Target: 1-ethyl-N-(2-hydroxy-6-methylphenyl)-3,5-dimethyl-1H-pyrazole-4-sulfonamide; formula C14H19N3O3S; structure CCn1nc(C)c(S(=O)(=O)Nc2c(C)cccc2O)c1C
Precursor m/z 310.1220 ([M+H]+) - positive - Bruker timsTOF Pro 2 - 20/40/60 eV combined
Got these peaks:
#mass	rel. int.	label
94.066	4	C6H8N+
95.062	4	C5H7N2+
96.069	5	C5H8N2+
97.077	14	C5H9N2+
109.077	24	C6H9N2+
122.061	10	C7H8NO+
123.071	9
124.100	26	C7H12N2+
125.108	22	C7H13N2+
172.067	3
187.054	7	C7H11N2O2S+
189.070	100	C7H13N2O2S+
310.123	54	C14H20N3O3S+
Collision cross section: 166.2
